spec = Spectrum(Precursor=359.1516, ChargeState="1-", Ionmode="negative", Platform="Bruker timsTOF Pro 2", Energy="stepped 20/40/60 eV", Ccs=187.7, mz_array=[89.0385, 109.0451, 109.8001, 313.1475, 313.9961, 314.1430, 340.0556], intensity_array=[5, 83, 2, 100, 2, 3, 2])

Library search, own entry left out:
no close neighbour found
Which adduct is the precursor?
[M+HCOO]-
Possible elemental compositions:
C12H19F5N4 (+1.3 ppm), C17H19FN4O (-2.8 ppm), C14H28F2OS2 (-5.0 ppm), C9H26N6O2S2 (-7.9 ppm), C15H24FN2O2P (-8.1 ppm); 35 CHNOPSFCl formulas within 10 ppm
From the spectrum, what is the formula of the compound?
C17H19FN4O
Precursor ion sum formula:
C18H20FN4O3-
Which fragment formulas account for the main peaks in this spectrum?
313.1475 C17H18FN4O-; 109.0451 C7H6F-; 89.0385 C7H5-
NEUTRAL_LOSSES:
CH2O2 (formic acid from the adduct) to 313.1475
Write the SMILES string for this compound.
O=C(Cc1cccc(F)c1)NC1CCCN(c2cccnn2)C1
